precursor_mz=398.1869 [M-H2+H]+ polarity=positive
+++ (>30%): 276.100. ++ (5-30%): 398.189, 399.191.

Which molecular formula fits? C25H25N3O2. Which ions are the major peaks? 276.100 C18H14NO2+. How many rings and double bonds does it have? 15. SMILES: COc1ccc(-c2[nH]c3ccccc3c2CCC(=O)N(C)Cc2cccnc2)cc1. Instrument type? Bruker timsTOF Pro 2. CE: 20 eV. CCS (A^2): 211.7.
